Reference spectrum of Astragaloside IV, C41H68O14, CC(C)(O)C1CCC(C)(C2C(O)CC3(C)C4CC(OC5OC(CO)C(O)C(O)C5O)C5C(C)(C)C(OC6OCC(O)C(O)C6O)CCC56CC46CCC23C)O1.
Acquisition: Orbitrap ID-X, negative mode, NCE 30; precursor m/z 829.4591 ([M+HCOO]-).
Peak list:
dominant [30-100%]: 71.0134 [C3H3O2-]	89.0237 [C3H5O3-]	101.0238 [C4H5O3-]	113.0236 [C5H5O3-]	119.0344 [C4H7O4-]	161.0446 [C6H9O5-]
